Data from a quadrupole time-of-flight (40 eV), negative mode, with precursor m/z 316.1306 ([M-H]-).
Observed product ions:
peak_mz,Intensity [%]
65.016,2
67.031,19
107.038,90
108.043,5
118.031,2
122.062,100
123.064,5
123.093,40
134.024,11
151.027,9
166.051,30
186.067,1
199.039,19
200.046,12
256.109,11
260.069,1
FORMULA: C16H19N3O4
SMILES: COc1cc(NC(=O)c2cnn(C(C)(C)C)c2)ccc1C(=O)O
